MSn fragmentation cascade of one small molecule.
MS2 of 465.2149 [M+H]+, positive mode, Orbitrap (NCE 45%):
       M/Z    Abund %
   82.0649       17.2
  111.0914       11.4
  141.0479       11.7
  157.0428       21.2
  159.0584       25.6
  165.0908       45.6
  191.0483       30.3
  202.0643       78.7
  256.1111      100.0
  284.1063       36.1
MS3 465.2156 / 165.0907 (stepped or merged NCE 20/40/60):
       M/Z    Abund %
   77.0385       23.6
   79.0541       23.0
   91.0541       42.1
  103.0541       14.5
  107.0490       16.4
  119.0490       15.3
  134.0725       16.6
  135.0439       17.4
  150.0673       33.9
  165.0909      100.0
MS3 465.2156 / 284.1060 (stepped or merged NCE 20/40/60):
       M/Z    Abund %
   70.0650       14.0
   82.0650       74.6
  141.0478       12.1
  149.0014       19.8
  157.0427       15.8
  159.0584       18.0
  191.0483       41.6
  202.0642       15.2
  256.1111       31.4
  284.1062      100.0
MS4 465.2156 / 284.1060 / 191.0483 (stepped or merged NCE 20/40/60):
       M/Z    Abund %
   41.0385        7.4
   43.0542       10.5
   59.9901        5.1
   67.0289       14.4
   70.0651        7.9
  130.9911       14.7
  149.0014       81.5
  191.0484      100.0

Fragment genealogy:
C22H33N4O5S+, minus C12H20N4O3S gives C10H13O2+
C22H33N4O5S+, minus C10H15NO2 gives C12H18N3O3S+, minus C6H7N gives C6H11N2O3S+
Question: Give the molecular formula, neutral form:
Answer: C22H32N4O5S
Question: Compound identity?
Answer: N-[2-(3,4-DIMETHOXYPHENYL)ETHYL]-1-{[1-(PROPAN-2-YL)-1H-IMIDAZOL-4-YL]SULFONYL}PIPERIDINE-4-CARBOXAMIDE
Question: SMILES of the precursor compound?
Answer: N1(S(=O)(=O)c2cn(C(C)C)cn2)CCC(C(=O)NCCc2ccc(OC)c(OC)c2)CC1
